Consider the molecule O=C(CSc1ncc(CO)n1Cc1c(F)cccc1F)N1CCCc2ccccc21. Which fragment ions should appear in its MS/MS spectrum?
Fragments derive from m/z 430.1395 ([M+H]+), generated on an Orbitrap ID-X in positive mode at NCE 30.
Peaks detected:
DOMINANT: 297.051,153.012. INTERMEDIATE: 127.035,430.139. MINOR: 267.040.
